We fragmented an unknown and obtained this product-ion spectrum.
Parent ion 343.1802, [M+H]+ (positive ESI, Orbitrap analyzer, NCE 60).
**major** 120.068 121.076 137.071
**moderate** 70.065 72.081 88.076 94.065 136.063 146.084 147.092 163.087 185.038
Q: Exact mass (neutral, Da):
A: 342.1726
Q: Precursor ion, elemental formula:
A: C15H27N4O3S+
Q: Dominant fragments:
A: 185.038 C7H9N2O2S+; 121.076 C7H9N2+; 120.068 C7H8N2+; 88.076 C4H10NO+; 70.065 C4H8N+
Q: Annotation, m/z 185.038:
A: C7H9N2O2S+
Q: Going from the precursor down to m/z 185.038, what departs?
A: C8H18N2O
Q: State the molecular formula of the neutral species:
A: C15H26N4O3S
Q: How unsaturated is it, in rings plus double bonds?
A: 5
Q: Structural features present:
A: alcohol; tertiary amine; aniline nitrogen; sulfonamide; pyridine; piperazine
Q: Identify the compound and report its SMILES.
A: CCN(CC)S(=O)(=O)c1ccc(N2CCN(CCO)CC2)nc1
